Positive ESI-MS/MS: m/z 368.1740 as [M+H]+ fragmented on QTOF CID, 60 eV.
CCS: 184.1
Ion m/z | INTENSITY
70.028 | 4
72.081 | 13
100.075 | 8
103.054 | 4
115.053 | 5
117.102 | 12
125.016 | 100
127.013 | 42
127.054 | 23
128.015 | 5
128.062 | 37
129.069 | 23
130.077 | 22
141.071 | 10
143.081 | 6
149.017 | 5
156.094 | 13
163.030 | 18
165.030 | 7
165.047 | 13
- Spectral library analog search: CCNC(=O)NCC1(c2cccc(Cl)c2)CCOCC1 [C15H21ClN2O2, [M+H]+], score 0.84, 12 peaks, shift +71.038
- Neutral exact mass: 367.1663
- Formula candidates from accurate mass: C18H26ClN3O3 (+1.2 ppm), C14H27FN3O5P (-1.4 ppm), C16H31ClNO4P (-3.3 ppm), C14H24F3N5OS (+3.7 ppm), C14H21F4N5O2 (+9.8 ppm); 60 CHNOPSFCl formulas within 10 ppm
- Formula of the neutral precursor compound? C18H26ClN3O3
- Which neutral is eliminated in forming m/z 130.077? C8H17ClN3O3
- Structure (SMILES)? C(C)NC(=O)C(C)NC(=O)NCC1(c2cccc(Cl)c2)CCOCC1
- Compound: 2-[({[4-(3-chlorophenyl)oxan-4-yl]methyl}carbamoyl)amino]-N-ethylpropanamide
